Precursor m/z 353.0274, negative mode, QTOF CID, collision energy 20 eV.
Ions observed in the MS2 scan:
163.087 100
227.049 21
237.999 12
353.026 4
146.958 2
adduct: [M-H]-
formula: C14H14N2O5S2
fragments: 237.999 C10H8NO2S2-, 227.049 C9H11N2O3S-, 163.087 C9H11N2O-
smiles: C(CC(N)=O)N(c1ccccc1)S(=O)(=O)c1cc(C(=O)O)cs1
